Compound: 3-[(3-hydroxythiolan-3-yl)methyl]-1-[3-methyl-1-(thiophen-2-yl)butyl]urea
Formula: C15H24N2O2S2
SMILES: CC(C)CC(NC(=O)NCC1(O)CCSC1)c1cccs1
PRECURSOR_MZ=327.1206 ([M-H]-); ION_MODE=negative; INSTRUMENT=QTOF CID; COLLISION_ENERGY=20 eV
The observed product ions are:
S (> 30 %): 327.122 [C15H23N2O2S2-],158.028 [C6H8NO2S-],132.049 [C5H10NOS-]
M (5–30 %): 168.086 [C9H14NS-],104.018 [C3H6NOS-],194.065 [C10H12NOS-],279.116 [C14H19N2O2S-]
W (≤ 5 %): 265.103 [C13H17N2O2S-],110.025 [C5H4NO2-],160.026,194.083,255.116 [C12H19N2O2S-]
Collision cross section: 179.6
